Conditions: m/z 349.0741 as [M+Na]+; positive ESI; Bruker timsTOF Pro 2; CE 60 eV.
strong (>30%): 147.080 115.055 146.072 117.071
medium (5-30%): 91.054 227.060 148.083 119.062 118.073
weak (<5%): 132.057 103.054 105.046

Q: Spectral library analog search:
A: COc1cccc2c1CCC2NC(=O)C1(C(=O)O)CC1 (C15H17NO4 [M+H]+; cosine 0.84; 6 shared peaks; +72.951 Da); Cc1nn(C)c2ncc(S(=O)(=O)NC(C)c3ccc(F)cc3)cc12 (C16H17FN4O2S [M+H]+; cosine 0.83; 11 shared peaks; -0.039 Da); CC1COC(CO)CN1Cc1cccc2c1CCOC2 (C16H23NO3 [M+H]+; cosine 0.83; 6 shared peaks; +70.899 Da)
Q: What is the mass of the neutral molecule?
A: 326.0837
Q: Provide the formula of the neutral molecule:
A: C16H14N4O2S
Q: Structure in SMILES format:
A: O=C(Cc1csc(-c2nnc[nH]2)n1)OCC=Cc1ccccc1
